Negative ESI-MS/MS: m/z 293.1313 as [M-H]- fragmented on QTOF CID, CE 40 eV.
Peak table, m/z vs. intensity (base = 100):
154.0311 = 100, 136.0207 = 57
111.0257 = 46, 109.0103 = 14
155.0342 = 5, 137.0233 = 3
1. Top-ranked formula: C15H19FN2O3
2. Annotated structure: O=C(CCNC(=O)c1ccc(F)cc1O)NC1CCCC1
